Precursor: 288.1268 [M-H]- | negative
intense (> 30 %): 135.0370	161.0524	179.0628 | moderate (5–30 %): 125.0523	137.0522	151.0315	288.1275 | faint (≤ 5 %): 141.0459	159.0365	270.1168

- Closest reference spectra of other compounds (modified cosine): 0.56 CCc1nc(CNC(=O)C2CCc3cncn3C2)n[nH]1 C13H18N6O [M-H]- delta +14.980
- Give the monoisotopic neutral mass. 289.1339
- From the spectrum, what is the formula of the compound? C14H16FN5O
- What's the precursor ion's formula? C14H15FN5O-
- Assigned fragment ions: 179.0628 C9H8FN2O-; 161.0524 C9H6FN2-; 137.0522 C7H6FN2-; 135.0370 C7H4FN2-; 125.0523 C6H6FN2-
- Substructure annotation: lactam; aniline nitrogen; benzene ring; aryl fluoride
- Connectivity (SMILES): CCc1nc(CN2CCC(=O)Nc3cc(F)ccc32)n[nH]1
- Which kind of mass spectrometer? Bruker timsTOF Pro 2
- CE: stepped 20/40/60 eV
- Collision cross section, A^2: 168.2
